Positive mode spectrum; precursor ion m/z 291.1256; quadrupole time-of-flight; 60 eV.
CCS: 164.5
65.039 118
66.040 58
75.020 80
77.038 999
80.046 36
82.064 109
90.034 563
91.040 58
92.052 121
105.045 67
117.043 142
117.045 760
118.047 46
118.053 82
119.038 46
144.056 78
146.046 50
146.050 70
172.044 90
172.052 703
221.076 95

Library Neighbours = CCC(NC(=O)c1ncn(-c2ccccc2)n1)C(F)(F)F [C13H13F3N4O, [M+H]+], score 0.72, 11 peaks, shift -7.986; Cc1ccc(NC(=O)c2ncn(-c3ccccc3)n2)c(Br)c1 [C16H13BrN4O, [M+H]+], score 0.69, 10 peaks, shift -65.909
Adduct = [M+H]+
Formula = C14H15FN4O2
Precursor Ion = C14H16FN4O2+
Diagnostic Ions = 77.038 = phenyl
Groups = amide; alcohol; benzene ring; pyrrolidine
Smiles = O=C(c1ncn(-c2ccccc2)n1)N1CC(F)CC1CO
Name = [(2S,4S)-4-fluoro-1-(1-phenyl-1H-1,2,4-triazole-3-carbonyl)pyrrolidin-2-yl]methanol
